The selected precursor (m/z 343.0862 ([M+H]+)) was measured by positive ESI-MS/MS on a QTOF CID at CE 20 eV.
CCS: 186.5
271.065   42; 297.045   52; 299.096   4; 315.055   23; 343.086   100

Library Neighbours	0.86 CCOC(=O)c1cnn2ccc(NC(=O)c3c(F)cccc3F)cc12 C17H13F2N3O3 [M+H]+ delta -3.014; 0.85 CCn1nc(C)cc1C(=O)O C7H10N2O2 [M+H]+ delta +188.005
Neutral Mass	342.0787
Formula	C16H14N4O3S
Precursor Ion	C16H15N4O3S+
Rdbe	12
Groups	amide; carbamate; benzene ring; pyridine; thiazole
Name	ethyl N-[6-(pyridine-3-amido)-1,3-benzothiazol-2-yl]carbamate
Smiles	CCOC(=O)Nc1nc2ccc(NC(=O)c3cccnc3)cc2s1
